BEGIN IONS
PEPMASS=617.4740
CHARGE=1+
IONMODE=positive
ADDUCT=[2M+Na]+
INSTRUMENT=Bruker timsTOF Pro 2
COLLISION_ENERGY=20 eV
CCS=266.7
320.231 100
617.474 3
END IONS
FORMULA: C16H31N3O2
